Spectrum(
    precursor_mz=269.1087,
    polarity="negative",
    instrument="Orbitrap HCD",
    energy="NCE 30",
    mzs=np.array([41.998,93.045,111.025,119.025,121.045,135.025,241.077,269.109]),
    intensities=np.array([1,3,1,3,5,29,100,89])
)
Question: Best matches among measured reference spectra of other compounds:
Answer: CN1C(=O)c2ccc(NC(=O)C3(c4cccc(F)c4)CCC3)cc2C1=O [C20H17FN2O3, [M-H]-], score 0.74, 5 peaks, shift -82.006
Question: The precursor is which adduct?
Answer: [M-H]-
Question: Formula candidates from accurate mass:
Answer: C8H19FN4O3S (-0.8 ppm), C11H24ClO3P (+3.0 ppm), C16H15FN2O (-3.2 ppm), C10H23ClN2O2S (-3.3 ppm), C10H20ClFN2O3 (+4.9 ppm); 13 CHNOPSFCl formulas within 5 ppm
Question: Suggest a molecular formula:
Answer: C16H15FN2O
Question: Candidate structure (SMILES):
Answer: O=C(Nc1ccncc1)C1(c2ccc(F)cc2)CCC1
Question: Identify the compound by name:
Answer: 1-(4-fluorophenyl)-N-(pyridin-4-yl)cyclobutane-1-carboxamide
